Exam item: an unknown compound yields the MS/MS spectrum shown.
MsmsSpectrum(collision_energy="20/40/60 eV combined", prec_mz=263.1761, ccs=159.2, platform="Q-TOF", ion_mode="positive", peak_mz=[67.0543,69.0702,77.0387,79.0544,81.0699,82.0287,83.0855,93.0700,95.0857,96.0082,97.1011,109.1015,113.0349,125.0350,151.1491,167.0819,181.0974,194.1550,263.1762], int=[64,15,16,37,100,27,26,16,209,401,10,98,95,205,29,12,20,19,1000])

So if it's [M+H]+, the molecule itself is 263.1761 - 1.0073 = 262.1688 Da.
Within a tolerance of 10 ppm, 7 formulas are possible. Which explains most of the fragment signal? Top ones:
C8H22N8S 0.0 ppm, 40%
C15H22N2O2 +2.7 ppm, 97%
C13H27O3P -3.7 ppm, 37%
C10H23ClN6 +5.9 ppm, 37%
C8H19FN8O +8.5 ppm, 42%
Taking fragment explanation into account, C15H22N2O2 ranks highest (+2.7 ppm; RDBE 6).
Reading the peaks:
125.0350 C5H5N2O2+, loss of C10H18
109.1015 C8H13+, loss of C7H10N2O2
96.0082 C4H2NO2+, loss of C11H21N
95.0857 C7H11+, loss of C8H12N2O2
81.0699 C6H9+, loss of C9H14N2O2
The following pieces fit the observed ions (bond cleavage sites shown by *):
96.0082 *C(=O)c1ccon1
95.0857 *C1(*)CCCCCC1
81.0699 *CCCCCC*
This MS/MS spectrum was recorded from c1conc1C(=O)N1CCCC2(CCCCCC2)C1, which has the formula C15H22N2O2.
Alternative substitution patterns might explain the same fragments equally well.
